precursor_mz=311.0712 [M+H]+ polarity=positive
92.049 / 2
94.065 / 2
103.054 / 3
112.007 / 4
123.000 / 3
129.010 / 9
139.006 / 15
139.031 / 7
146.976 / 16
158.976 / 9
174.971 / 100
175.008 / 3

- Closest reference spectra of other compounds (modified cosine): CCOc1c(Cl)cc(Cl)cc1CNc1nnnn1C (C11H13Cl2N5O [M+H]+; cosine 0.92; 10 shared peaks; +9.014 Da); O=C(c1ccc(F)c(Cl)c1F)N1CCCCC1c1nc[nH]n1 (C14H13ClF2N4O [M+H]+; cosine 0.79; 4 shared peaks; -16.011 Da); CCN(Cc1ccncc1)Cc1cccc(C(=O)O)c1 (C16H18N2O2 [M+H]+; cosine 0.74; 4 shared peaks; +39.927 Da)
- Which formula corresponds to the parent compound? C15H16Cl2N2O
- Main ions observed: 174.971 C7H5Cl2O+; 158.976 C7H5Cl2+; 146.976 C6H5Cl2+; 139.031 C8H8Cl+
- What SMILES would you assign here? CCOc1c(Cl)cc(Cl)cc1CNCc1cccnc1
- Substance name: N-(3,5-dichloro-2-ethoxybenzyl)-N-(3-pyridinylmethyl)amine
- Instrument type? Orbitrap ID-X
- CE: NCE 60
